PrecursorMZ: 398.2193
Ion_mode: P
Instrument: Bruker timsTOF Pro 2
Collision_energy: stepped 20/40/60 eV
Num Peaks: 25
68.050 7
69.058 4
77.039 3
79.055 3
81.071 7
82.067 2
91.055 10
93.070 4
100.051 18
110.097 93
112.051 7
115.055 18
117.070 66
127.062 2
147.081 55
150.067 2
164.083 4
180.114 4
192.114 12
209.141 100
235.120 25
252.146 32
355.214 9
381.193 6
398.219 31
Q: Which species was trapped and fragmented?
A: [M+H]+
Q: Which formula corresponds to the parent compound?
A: C21H27N5O3
Q: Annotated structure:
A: Cn1c(C2C(C3CC3)CCN2C(=O)NCc2ccc3c(c2)COCC3)n[nH]c1=O
